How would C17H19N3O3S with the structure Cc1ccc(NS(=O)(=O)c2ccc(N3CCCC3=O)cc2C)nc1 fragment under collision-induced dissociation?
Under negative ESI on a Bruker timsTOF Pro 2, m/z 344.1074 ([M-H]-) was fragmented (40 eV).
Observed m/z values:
[106.054 / 6; 107.062 / 11; 192.048 / 3; 199.087 / 3; 220.044 / 19; 239.120 / 4; 280.147 / 100; 344.109 / 11]
